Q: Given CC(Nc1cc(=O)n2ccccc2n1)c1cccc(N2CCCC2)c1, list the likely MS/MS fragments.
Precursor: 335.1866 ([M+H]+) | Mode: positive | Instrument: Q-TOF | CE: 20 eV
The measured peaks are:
112.0759 (8), 162.0665 (30, C8H8N3O+), 174.1281 (100, C12H16N+), 239.1219 (50), 241.1191 (3), 335.1865 (28, C20H23N4O+)
Ion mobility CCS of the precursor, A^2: 182.4
